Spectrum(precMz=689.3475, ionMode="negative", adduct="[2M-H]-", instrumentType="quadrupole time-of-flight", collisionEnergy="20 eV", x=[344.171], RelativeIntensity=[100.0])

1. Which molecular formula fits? C15H22F3N5O
2. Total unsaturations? 6
